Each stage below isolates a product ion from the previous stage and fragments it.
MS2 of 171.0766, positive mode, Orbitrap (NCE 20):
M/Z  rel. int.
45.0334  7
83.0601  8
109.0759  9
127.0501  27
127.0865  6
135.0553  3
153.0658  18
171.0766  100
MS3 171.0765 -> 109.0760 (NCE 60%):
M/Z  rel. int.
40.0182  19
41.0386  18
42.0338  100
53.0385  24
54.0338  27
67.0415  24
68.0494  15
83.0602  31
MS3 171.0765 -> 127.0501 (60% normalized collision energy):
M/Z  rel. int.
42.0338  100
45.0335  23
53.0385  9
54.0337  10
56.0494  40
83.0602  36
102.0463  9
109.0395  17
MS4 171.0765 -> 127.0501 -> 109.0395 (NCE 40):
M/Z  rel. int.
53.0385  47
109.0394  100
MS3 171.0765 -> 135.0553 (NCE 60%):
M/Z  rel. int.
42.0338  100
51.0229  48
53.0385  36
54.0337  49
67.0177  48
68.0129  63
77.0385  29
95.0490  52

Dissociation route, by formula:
C7H11N2O3+ -(CH2O3)-> C6H9N2+
C7H11N2O3+ -(C2H4O)-> C5H7N2O2+ -(H2O)-> C5H5N2O+
C7H11N2O3+ -(H4O2)-> C7H7N2O+
Adduct: [M+H]+
Formula: C7H10N2O3
Smiles: Cc1nn(CCO)cc1C(=O)O
